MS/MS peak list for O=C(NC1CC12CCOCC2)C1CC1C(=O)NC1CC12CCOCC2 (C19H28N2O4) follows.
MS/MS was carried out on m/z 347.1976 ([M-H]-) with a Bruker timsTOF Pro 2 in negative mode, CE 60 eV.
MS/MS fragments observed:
**tall [above 30% of base peak]** 84.046, 94.030, 109.017, 110.025
**medium [5-30%]** 94.066, 97.066, 108.045, 109.042, 118.066, 122.023, 123.031, 130.065, 137.096, 146.097, 164.108, 219.115, 220.099
**short [below 5%]** 106.030, 124.076, 190.086
